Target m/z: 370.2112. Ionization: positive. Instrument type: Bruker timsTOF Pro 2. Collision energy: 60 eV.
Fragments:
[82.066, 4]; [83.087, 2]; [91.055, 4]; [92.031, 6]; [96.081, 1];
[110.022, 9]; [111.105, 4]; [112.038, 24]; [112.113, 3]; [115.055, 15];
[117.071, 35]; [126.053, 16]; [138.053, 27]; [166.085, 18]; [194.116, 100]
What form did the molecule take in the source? [M+H]+. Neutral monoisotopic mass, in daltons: 369.2028. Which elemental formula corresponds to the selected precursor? C19H27F3N3O+. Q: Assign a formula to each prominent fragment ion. 194.116 C9H15F3N+, 166.085 C7H11F3N+, 138.053 C5H7F3N+, 126.053 C4H7F3N+, 112.038 C3H5F3N+, 110.022 C3H3F3N+, 92.031 C3H4F2N+, 82.066 C5H8N+. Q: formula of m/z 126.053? C4H7F3N+. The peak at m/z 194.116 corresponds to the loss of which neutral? C10H12N2O. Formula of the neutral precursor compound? C19H26F3N3O. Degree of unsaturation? 7. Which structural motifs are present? tertiary amine; urea; benzene ring; piperidine; trifluoromethyl. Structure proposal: O=C(NCCC1CCN(CC(F)(F)F)CC1)NC1Cc2ccccc2C1.
